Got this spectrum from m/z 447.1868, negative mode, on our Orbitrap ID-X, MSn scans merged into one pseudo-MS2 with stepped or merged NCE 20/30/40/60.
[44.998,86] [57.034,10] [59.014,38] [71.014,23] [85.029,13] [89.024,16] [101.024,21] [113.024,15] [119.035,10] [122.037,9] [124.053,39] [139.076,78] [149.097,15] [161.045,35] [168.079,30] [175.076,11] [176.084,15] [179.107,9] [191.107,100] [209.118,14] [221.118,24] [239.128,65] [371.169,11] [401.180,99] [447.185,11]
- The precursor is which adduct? [M+HCOO]-
- Proposed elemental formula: C19H30O9
- Annotate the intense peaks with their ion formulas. 401.180 C19H29O9-; 239.128 C13H19O4-; 191.107 C12H15O2-; 139.076 C8H11O2-; 44.998 CHO2-
- Any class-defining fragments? 59.014 = acetate or sugar cross-ring ion
- Based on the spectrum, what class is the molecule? Fatty Acyls / Fatty acyl glycosides
- Anyone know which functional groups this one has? ketone, alcohol, glycoside
- Proposed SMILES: CC(C=CC1(O)C2(C)COC1(C)CC(=O)C2)OC1OC(CO)C(O)C(O)C1O
- What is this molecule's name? Spionoside B
- Genus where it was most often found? Capparis
